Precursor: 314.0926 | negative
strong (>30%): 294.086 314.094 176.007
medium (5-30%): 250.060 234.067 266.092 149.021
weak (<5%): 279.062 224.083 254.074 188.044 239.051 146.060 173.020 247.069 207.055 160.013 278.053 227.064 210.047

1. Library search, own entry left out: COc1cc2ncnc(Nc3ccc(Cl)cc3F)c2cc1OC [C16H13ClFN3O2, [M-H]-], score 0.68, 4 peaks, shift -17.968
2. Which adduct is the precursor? [M-H]-
3. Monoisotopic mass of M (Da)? 315.0995
4. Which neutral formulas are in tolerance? C14H13F4N3O (+1.3 ppm), C13H24Cl2FNS (+2.6 ppm), C8H15F2N5O6 (+2.7 ppm), C9H16F3N5O2S (+7.0 ppm); 50 CHNOPSFCl formulas within 10 ppm
5. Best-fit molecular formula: C14H13F4N3O
6. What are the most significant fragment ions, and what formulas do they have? 294.086 C14H11F3N3O-, 279.062 C13H8F3N3O-, 254.074 C14H9FN3O-, 250.060 C12H7F3N3-, 224.083 C13H10N3O-, 188.044 C7H5F3N3-, 176.007 C5HF3N3O-
7. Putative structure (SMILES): Cn1ncc(NC(=O)CCc2ccccc2F)c1C(F)(F)F
8. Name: 3-(2-fluorophenyl)-N-[1-methyl-5-(trifluoromethyl)-1H-pyrazol-4-yl]propanamide
9. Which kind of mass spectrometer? Bruker timsTOF Pro 2
10. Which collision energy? 20/40/60 eV combined
11. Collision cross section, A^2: 167.0
